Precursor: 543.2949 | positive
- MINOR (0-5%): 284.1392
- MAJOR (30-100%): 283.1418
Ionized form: [2M+Na]+
What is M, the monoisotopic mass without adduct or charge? 260.1525
What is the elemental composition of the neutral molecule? C15H20N2O2
MS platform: Bruker timsTOF Pro 2
Energy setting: 20/40/60 eV combined
Collision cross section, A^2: 250.6
